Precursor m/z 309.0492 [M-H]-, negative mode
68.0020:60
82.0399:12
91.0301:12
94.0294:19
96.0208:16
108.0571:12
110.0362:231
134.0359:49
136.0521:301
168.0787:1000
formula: C12H14N4O2S2
fragments: 68.0020 C2N2O-
smiles: c1(-c2cccs2)nsc(NC(=O)C2CC(OC)CN2)n1
instrument: Bruker timsTOF Pro 2
collision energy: 60 eV
ccs: 173.3
